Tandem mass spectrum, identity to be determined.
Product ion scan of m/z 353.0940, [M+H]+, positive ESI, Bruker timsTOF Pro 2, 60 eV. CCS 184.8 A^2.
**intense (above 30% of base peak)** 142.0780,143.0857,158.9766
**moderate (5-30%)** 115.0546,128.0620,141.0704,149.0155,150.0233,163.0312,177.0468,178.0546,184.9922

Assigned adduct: [M+H]+. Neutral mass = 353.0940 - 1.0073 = 352.0867 Da.
Formula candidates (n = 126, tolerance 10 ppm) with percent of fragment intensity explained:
C12H13FN8O2S +0.3 ppm, 100%
C14H16F4N2O2S -0.4 ppm, 100%
C13H17N6O2PS -1.2 ppm, 100%
C10H15F2N6O4P +1.9 ppm, 100%
C16H18Cl2N4O +2.7 ppm, 100%
Tied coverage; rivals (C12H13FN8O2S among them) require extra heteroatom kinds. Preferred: C16H18Cl2N4O, +2.7 ppm, RDBE 9.
Product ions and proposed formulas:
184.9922 C9H7Cl2+, loss of C7H12N4O
178.0546 C11H11Cl+, loss of C5H8ClN4O
163.0312 C10H8Cl+, loss of C6H11ClN4O
158.9766 C7H5Cl2+, loss of C9H14N4O
150.0233 C9H7Cl+, loss of C7H12ClN4O
143.0857 C11H11+, loss of C5H8Cl2N4O
142.0780 C11H10+, loss of C5H9Cl2N4O
141.0704 C11H9+, loss of C5H10Cl2N4O
128.0620 C10H8+, loss of C6H11Cl2N4O
Pretty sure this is O=C(CCn1cncn1)N1CCC(c2c(Cl)cccc2Cl)CC1 - formula checks out as C16H18Cl2N4O.
